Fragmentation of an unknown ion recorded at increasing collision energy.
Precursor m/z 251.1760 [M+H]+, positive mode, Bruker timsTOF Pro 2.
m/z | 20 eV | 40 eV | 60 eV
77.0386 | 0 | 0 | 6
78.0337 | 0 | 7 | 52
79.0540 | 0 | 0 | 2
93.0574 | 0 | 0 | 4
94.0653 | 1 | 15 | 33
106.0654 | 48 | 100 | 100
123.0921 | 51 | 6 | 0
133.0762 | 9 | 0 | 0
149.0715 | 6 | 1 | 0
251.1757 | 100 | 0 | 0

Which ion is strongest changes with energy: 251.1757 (C14H23N2O2+) at the low end, 106.0654 (C7H8N+) at the high end.
Fragments	123.0921 C7H11N2+, 106.0654 C7H8N+, 94.0653 C6H8N+, 78.0337 C5H4N+
Formula	C14H22N2O2
Smiles	CCC(C)(C)C(O)C(=O)NCCc1ccccn1
